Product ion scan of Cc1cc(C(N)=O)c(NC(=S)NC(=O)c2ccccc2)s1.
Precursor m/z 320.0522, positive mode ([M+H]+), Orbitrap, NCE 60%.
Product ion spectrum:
large at m/z 105.033 [C7H5O+].
medium at m/z 95.049 181.973 [C7H4NOS2+].
small at m/z 140.016 [C6H6NOS+] 77.038 [C6H5+] 53.038.
